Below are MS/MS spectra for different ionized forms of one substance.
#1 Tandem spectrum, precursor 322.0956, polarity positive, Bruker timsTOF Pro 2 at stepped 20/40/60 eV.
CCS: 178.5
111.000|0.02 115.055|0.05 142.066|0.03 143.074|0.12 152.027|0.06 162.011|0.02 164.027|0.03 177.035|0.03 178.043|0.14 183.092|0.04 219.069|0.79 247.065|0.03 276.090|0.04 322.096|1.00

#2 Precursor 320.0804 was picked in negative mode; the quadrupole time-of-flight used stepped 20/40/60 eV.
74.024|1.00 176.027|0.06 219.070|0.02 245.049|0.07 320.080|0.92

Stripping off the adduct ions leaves 321.0883 from 322.0956 as [M+H]+; 321.0877 from 320.0804 as [M-H]-.
FORMULA	C15H16ClN3O3
FRAGMENTS	from the [M+H]+ precursor, 276.090 C14H15ClN3O+, 247.065 C13H12ClN2O+, 219.069 C12H12ClN2+, 183.092 C12H11N2+
SMILES	Cc1nn(-c2ccc(Cl)cc2)c(C)c1CC(=O)NCC(=O)O
